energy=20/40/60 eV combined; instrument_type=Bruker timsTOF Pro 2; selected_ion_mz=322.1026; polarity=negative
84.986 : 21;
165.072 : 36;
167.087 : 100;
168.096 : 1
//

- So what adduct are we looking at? [M-H]-
- Formulas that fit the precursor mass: C15H18FN3O2S (-1.5 ppm), C18H17N3OS (+2.0 ppm), C14H23ClFNO2S (-7.2 ppm); 54 CHNOPSFCl formulas within 10 ppm
- From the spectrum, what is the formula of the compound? C18H17N3OS
- Ion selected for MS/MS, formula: C18H16N3OS-
- Major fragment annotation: 167.087 C13H11-; 165.072 C13H9-; 84.986 C2HN2S-
- SMILES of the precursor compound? CC(NC(=O)c1cnns1)C(c1ccccc1)c1ccccc1
